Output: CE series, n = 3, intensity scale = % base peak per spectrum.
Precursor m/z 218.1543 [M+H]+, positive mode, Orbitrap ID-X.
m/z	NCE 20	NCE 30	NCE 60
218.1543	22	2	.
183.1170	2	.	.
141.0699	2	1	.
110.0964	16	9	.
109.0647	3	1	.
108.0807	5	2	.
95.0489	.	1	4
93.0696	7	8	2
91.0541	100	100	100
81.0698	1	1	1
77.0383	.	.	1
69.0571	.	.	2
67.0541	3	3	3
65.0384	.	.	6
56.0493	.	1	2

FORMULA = C14H19NO
SMILES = NC1C2CCCC2C1OCc1ccccc1
